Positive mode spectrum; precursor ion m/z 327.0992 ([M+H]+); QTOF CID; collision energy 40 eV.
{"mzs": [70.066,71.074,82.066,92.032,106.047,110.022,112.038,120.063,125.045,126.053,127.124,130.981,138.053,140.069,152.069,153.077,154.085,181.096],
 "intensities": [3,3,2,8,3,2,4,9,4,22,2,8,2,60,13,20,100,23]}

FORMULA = C12H17F3N2O3S
RDBE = 4
GROUPS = tertiary amine, sulfonamide, piperazine, furan, trifluoromethyl
SMILES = CC1CN(S(=O)(=O)c2ccoc2)CC(C)N1CC(F)(F)F
